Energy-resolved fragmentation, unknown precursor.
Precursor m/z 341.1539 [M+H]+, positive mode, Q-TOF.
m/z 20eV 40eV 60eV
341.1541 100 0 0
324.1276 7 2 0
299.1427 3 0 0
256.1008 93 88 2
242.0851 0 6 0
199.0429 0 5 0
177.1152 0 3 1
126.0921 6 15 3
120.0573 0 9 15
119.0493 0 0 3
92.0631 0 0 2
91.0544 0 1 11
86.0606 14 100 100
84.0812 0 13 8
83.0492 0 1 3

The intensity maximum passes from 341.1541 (C16H25N2O4S+) at low energy to 86.0606 (C4H8NO+) at high energy.
- Give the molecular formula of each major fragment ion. 256.1008 C12H18NO3S+, 126.0921 C7H12NO+, 120.0573 C8H8O+, 91.0544 C7H7+, 86.0606 C4H8NO+, 84.0812 C5H10N+
- Formula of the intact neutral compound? C16H24N2O4S
- What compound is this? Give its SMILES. c1cc(OCCN2CCNC(=O)CC2(C)C)cc(S(C)(=O)=O)c1
